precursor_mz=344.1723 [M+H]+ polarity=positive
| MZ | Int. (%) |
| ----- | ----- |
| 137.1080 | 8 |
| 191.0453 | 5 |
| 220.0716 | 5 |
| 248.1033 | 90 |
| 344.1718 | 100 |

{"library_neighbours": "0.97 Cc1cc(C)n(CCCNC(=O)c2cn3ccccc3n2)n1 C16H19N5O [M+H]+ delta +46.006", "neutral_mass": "343.1644", "formula": "C17H21N5O3", "precursor_ion": "C17H22N5O3+", "rdbe": "10", "groups": "amide; furan; pyrazole; pyrimidine", "name": "N-[3-(3,5-dimethyl-1H-pyrazol-1-yl)propyl]-3,6-dimethyl-4-oxo-3H,4H-furo[2,3-d]pyrimidine-5-carboxamide", "smiles": "Cn1cnc2oc(C)c(C(=O)NCCCn3nc(C)cc3C)c2c1=O", "instrument": "Bruker timsTOF Pro 2", "collision_energy": "20 eV", "ccs": "180.7"}
